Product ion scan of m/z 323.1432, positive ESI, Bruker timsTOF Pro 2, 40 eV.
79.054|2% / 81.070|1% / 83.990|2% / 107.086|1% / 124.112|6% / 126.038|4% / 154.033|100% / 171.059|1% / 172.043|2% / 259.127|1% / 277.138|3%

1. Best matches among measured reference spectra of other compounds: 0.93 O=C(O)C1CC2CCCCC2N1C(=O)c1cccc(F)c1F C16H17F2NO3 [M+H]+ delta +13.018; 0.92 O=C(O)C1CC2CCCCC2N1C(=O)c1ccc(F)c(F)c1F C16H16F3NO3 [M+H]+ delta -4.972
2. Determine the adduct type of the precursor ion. [M+H]+
3. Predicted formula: C16H22N2O3S
4. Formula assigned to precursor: C16H23N2O3S+
5. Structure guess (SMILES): CC(C)c1nc(C(=O)N2C(C(=O)O)CC3CCCCC32)cs1
6. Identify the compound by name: 1-[2-(propan-2-yl)-1,3-thiazole-4-carbonyl]-octahydro-1H-indole-2-carboxylic acid
